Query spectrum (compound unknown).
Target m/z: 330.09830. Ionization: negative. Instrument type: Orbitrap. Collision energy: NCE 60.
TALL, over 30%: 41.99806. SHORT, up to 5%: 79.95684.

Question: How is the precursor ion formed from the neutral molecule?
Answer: [M-H]-
Question: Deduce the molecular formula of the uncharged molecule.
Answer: C15H19F2NO3S
Question: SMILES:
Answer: CC(c1ccccc1)S(=O)(=O)NC(=O)C1CCC(F)(F)CC1
